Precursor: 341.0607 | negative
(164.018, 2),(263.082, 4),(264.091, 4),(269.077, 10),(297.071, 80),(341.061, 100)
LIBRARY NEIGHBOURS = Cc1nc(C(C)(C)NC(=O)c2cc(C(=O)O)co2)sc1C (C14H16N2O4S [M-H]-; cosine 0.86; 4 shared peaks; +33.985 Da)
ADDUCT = [M-H]-
CANDIDATE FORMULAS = C11H20Cl2N4O2S (-1.2 ppm), C17H14N2O4S (+1.6 ppm), C10H8F6N6O (+4.7 ppm), C8H13F3N8S2 (+6.7 ppm), C10H15FN2O10 (-9.1 ppm); 109 CHNOPSFCl formulas within 10 ppm
FORMULA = C17H14N2O4S
FRAGMENTS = 297.071 C16H13N2O2S-; 269.077 C15H13N2OS-; 264.091 C16H12N2O2-; 263.082 C16H11N2O2-
SMILES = c1ccc(CNC(=O)c2ccc3c(c2)NC(=O)CS3)cc1C(=O)O
NAME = 3-{[(3-oxo-3,4-dihydro-2H-1,4-benzothiazin-6-yl)formamido]methyl}benzoic acid
INSTRUMENT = Bruker timsTOF Pro 2
COLLISION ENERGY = 20 eV
CCS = 178.7
